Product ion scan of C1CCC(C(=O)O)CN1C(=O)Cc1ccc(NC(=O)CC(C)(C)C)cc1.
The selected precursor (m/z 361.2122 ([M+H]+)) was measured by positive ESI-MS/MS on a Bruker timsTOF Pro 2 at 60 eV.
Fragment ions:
30-100%: 106.066
5-30%: 84.081; 112.076
0-5%: 77.039; 79.055
Collision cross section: 192.4
